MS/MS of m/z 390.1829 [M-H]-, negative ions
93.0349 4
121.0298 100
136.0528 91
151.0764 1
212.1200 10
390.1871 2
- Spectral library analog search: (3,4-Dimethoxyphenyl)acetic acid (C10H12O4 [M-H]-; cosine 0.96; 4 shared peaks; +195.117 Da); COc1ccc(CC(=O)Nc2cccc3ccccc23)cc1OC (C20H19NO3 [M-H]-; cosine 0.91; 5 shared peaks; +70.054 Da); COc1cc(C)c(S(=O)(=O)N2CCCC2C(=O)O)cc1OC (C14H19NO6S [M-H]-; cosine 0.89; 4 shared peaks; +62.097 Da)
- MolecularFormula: C23H25N3O3
- Assign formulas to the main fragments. 212.1200 C13H14N3-; 121.0298 C7H5O2-; 93.0349 C6H5O-
- Annotated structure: c1cc(OC)c(OC)cc1CC(=O)Nc1c(C)c(C2CC2)nn1-c1ccccc1
- Instrument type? Bruker timsTOF Pro 2
- CE: 40 eV
- CCS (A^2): 202.1
